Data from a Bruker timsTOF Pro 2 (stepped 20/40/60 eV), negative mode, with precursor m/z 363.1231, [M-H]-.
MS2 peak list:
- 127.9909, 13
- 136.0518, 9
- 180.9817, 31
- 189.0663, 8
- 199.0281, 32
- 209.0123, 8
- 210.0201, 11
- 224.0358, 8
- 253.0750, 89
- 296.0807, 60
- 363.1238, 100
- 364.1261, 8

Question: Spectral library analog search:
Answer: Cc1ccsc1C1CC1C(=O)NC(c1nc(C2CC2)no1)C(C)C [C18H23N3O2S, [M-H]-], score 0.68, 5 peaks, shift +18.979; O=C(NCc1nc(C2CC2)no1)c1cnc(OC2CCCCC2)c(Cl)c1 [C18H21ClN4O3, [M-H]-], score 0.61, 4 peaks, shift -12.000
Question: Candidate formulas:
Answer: C17H21ClN4O3 (+0.4 ppm), C13H17ClN10O (+7.8 ppm), C13H22F5N2O2P (-9.7 ppm); 106 CHNOPSFCl formulas within 10 ppm
Question: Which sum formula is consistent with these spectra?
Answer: C17H21ClN4O3
Question: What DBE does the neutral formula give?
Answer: 9
Question: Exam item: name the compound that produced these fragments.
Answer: 5-chloro-N-[1-(3-cyclopropyl-1,2,4-oxadiazol-5-yl)-2-methylpropyl]-6-ethoxypyridine-3-carboxamide
Question: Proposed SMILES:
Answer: CCOc1ncc(C(=O)NC(c2nc(C3CC3)no2)C(C)C)cc1Cl
